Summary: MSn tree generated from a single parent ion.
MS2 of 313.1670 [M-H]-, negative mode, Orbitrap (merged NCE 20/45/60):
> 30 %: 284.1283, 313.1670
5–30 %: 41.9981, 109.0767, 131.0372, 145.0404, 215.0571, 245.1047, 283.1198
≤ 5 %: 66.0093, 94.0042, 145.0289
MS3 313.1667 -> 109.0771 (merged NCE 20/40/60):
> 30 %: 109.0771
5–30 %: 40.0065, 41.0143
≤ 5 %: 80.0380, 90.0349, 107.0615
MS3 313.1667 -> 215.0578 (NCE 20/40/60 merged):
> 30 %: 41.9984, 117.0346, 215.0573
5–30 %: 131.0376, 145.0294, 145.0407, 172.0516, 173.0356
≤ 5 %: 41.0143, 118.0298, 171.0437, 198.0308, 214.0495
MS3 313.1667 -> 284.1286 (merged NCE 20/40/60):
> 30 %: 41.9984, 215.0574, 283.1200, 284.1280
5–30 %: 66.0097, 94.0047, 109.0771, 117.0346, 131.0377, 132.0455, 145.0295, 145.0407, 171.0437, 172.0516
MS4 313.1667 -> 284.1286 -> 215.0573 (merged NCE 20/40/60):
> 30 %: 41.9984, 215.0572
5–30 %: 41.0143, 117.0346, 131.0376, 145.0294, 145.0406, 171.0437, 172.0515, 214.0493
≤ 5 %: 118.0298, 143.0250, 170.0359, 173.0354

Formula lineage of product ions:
C17H21N4O2- -(C7H14)-> C10H7N4O2-
C17H21N4O2- -(C2H5)-> C15H16N4O2- -(C5H9)-> C10H7N4O2-
Which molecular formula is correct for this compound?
C17H22N4O2
Suggested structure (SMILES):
CCOc1ccc(Cc2n[nH]c(NC3CCCC3)nc2=O)cc1
